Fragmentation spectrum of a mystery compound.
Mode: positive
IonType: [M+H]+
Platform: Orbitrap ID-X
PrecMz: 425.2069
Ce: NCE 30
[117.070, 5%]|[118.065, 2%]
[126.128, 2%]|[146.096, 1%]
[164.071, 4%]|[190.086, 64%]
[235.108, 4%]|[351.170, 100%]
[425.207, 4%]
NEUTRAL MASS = 424.1998
PRECURSOR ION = C24H29N2O5+
FRAGMENTS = 351.170 C21H23N2O3+, 235.108 C12H15N2O3+, 190.086 C11H12NO2+, 164.071 C9H10NO2+, 117.070 C9H9+
FORMULA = C24H28N2O5
RDBE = 12
NAME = benazepril
SMILES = CCOC(=O)C(CCc1ccccc1)NC1CCc2ccccc2N(CC(=O)O)C1=O
